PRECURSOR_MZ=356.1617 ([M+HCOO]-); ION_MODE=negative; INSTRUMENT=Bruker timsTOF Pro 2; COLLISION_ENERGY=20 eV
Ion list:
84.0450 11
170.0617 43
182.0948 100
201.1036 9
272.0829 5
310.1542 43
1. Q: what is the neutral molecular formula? C18H21N3O2
2. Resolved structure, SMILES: Cc1noc(C)c1CN(C)C(=O)NC1C2Cc3ccccc3C21
